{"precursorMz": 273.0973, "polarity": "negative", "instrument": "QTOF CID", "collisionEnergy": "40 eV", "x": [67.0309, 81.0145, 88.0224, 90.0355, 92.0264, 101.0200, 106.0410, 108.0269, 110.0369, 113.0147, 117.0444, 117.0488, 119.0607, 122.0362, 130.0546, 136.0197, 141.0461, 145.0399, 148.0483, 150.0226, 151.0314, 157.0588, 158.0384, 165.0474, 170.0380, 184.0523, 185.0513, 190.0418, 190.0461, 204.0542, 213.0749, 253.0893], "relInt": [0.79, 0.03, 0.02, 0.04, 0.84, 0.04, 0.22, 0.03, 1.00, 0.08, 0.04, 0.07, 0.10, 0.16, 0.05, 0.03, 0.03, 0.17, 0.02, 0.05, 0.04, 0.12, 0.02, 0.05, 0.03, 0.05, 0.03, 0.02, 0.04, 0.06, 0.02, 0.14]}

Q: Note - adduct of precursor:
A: [M-H]-
Q: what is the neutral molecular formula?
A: C11H13F3N4O
Q: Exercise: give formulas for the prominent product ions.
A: 253.0893 C11H11F2N4O-, 165.0474 C8H6FN2O-, 157.0588 C7H7F2N2-, 145.0399 C8H5N2O-, 122.0362 C5H4N3O-, 119.0607 C7H7N2-, 110.0369 C4H4N3O-, 106.0410 C5H4N3-
Q: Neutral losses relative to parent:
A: FH (hydrogen fluoride) to 253.0893
Q: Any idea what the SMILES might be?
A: O=C(NCC12CNCC1(C(F)(F)F)C2)c1ccn[nH]1
Q: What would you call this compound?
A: rac-N-{[(1R,5S)-5-(trifluoromethyl)-3-azabicyclo[3.1.0]hexan-1-yl]methyl}-1H-pyrazole-5-carboxamide
